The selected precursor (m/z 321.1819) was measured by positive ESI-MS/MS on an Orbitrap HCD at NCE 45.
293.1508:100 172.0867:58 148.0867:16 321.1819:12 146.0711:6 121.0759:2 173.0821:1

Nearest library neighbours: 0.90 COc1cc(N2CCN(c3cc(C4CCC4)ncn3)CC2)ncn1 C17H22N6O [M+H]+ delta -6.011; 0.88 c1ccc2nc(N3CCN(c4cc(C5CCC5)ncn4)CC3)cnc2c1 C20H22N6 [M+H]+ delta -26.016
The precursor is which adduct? [M+H]+
So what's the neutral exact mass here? 320.1749
Which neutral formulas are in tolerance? C18H20N6 (-1.0 ppm), C17H30ClFS (+1.7 ppm), C17H24N2O4 (+3.2 ppm), C15H26F2N2OS (+3.8 ppm); 12 CHNOPSFCl formulas within 5 ppm
Molecular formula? C18H20N6
What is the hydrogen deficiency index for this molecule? 12
What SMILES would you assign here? N#Cc1cccc(N2CCN(c3cc(C4CCC4)ncn3)CC2)n1
